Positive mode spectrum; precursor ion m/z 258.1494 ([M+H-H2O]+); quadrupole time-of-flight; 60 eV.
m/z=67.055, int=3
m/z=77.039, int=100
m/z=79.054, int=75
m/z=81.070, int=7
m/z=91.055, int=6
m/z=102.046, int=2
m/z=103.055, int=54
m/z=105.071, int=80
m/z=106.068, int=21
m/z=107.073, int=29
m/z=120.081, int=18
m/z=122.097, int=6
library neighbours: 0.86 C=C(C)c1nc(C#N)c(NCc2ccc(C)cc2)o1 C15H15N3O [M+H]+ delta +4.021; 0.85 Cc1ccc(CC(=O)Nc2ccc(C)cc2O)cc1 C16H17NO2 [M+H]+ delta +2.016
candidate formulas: C9H21N7OS (-0.5 ppm), C16H21NO3 (+2.0 ppm), C14H23F2NS (+2.8 ppm), C11H22ClN5O (+5.1 ppm), C9H18FN7O2 (+7.6 ppm); 9 CHNOPSFCl formulas within 10 ppm
formula: C16H21NO3
diagnostic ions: 77.039 = phenyl
rdbe: 7
name: 1-{[(2,3-dimethylphenyl)carbamoyl]methyl}cyclopentane-1-carboxylic acid
smiles: Cc1cccc(NC(=O)CC2(C(=O)O)CCCC2)c1C
